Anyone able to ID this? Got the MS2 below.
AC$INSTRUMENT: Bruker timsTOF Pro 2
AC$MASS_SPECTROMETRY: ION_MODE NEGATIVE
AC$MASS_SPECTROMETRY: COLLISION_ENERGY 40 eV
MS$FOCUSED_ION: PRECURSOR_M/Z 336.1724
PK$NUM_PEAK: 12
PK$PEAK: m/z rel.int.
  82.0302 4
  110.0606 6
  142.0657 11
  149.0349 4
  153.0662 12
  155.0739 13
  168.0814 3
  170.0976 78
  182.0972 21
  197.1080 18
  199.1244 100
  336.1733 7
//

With [M-H]- as the ion type, we get M = 336.1724 + 1.0073 = 337.1797.
29 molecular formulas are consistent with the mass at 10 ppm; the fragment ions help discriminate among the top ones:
C17H24FN3O3 -1.5 ppm, 100%
C20H23N3O2 +1.9 ppm, 100%
C13H20FN9O +6.5 ppm, 100%
Tie-break: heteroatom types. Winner C20H23N3O2 (+1.9 ppm, RDBE 11); runner-up C17H24FN3O3 needs more element kinds.
Major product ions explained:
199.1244 C13H15N2-, loss of C7H7NO2
197.1080 C13H13N2-, loss of C7H9NO2
182.0972 C13H12N-, loss of C7H10N2O2
170.0976 C12H12N-, loss of C8H10N2O2
155.0739 C11H9N-, loss of C9H13N2O2
153.0662 C7H9N2O2-, loss of C13H13N
142.0657 C10H8N-, loss of C10H14N2O2
Annotated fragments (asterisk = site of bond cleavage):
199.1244 *N1CCC(c2cc3ccccc3[nH]2)CC1
197.1080 *N1CCC(c2cc3ccccc3[nH]2)CC1
182.0972 *CCC(CC*)c1cc2ccccc2[nH]1
153.0662 *N(*)C(=O)c1c(CC)noc1C
The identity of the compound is CCc1noc(C)c1C(=O)N1CCC(c2cc3ccccc3[nH]2)CC1, formula C20H23N3O2.
